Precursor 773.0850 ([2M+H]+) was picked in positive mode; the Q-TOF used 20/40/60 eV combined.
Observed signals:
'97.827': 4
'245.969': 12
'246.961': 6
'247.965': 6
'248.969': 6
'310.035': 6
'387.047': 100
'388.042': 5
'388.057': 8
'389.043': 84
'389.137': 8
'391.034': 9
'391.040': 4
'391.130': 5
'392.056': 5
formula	C15H16Cl2N4O2S
